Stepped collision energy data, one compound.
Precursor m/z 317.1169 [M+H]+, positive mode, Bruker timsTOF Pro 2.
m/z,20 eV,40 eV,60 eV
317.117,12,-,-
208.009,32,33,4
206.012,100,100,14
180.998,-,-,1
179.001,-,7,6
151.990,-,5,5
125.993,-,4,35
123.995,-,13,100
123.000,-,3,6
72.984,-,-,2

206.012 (C9H5ClN3O+) rules the low-energy spectrum, and 123.995 (C6H3ClN+) rules the high-energy one.
1. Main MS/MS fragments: 206.012 C9H5ClN3O+; 123.995 C6H3ClN+
2. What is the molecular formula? C16H17ClN4O
3. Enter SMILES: O=C(c1cc(Cl)ccc1-n1cncn1)N1CC2CCCC2C1
